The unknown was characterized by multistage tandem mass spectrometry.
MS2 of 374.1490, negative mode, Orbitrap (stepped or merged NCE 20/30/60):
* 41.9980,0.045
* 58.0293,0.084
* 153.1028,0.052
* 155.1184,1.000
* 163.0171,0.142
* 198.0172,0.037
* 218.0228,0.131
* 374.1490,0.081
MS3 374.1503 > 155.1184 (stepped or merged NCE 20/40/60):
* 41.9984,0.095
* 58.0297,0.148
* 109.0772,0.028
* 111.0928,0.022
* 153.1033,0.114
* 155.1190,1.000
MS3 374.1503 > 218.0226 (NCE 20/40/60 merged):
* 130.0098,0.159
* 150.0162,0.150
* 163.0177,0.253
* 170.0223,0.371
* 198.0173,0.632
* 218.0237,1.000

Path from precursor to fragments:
C17H20F4N3O2- -(C9H5F4NO)-> C8H15N2O-
What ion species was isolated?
[M-H]-
Formula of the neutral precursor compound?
C17H21F4N3O2
Putative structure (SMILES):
CC(=O)NCC1CCN(C(=O)NCc2ccc(F)cc2C(F)(F)F)CC1
